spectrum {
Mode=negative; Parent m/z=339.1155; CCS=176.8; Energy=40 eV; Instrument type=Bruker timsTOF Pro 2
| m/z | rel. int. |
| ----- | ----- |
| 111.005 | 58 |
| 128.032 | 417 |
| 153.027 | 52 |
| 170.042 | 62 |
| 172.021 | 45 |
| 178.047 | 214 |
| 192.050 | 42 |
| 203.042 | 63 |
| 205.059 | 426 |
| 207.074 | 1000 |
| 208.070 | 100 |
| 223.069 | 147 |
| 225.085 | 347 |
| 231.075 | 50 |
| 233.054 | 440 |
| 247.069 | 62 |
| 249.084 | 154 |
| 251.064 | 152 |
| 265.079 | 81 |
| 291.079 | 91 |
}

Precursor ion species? [M-H]-
Determine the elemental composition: C16H18F2N2O4
Identify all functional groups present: ester, amide, benzene ring, pyrrolidine, aryl fluoride
Best-matching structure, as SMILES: CCOC(=O)c1cc(F)c(F)cc1NC(=O)C1CCN(C(C)=O)C1
Which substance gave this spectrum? ethyl 2-(1-acetylpyrrolidine-3-amido)-4,5-difluorobenzoate
